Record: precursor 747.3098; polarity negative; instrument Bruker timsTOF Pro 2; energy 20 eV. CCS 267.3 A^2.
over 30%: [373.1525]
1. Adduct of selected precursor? [2M-H]-
2. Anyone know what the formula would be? C18H22N4O5
3. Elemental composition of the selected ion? C36H43N8O10-
